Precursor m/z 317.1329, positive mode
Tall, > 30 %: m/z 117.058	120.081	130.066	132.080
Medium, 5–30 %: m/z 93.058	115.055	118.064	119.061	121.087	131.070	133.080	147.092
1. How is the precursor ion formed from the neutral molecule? [M+H]+
2. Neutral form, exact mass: 316.1245
3. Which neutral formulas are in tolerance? C11H19F3N2O5 (+3.2 ppm), C17H20N2O2S (+3.4 ppm), C12H18F2N6S (-8.1 ppm), C19H21ClO2 (+8.3 ppm); 52 CHNOPSFCl formulas within 10 ppm
4. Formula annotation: C17H20N2O2S
5. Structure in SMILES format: c1ccc(CC)cc1S(=O)(=O)NC1CCc2ncccc2C1
6. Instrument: Bruker timsTOF Pro 2
7. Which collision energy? 60 eV
8. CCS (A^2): 178.2
